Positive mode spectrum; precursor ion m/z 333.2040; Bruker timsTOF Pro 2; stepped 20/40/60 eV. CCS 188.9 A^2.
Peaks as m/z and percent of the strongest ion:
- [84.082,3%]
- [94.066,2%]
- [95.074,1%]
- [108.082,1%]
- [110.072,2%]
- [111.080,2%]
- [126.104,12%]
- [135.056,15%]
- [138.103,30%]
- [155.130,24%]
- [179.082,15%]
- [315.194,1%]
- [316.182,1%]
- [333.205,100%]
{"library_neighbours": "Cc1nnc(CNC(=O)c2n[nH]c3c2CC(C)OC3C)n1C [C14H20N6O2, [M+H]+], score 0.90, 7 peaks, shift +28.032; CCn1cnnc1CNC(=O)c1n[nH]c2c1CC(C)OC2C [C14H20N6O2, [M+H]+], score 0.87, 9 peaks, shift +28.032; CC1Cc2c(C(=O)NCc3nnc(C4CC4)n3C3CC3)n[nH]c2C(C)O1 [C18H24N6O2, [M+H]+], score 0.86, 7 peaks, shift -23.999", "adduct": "[M+H]+", "formula": "C16H24N6O2", "smiles": "O=C(NCc1nnc(C(C)C)n1C)c1n[nH]c2c1CC(C)OC2C"}
